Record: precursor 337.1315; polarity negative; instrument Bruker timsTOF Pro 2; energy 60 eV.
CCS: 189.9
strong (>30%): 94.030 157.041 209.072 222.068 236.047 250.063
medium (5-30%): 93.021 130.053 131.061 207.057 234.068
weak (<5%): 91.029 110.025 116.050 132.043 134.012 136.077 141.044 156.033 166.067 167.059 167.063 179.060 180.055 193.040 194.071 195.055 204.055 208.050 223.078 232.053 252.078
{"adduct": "[M-H]-", "neutral_mass": "338.1379", "formula": "C18H18N4O3", "smiles": "Cc1cc(-c2nnco2)ccc1NC(=O)c1ccc(OC(C)C)nc1"}
